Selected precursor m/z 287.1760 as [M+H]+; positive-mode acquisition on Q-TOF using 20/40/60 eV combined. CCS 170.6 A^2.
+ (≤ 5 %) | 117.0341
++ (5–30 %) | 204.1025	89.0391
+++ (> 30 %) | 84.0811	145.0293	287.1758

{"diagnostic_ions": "84.0811 = tetrahydropyridinium (piperidine type)", "formula": "C17H22N2O2", "rdbe": "8", "groups": "amide; secondary amine; benzene ring; piperidine; furan", "smiles": "CCCN(C(=O)c1coc2ccccc12)C1CCNCC1"}
